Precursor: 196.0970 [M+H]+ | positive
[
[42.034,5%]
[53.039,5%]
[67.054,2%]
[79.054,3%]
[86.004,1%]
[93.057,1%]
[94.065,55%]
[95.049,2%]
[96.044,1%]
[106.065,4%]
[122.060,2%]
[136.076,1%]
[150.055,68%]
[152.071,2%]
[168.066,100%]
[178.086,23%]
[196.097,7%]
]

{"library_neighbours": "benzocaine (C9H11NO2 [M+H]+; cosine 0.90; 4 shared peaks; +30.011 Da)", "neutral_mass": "195.0895", "formula": "C10H13NO3", "fragments": "178.086 C10H12NO2+; 168.066 C8H10NO3+; 150.055 C8H8NO2+; 106.065 C7H8N+; 94.065 C6H8N+", "groups": "carboxylic acid; pyridine", "smiles": "CCn1c(C)cc(C)c(C(=O)O)c1=O", "instrument": "Orbitrap ID-X", "collision_energy": "NCE 45"}
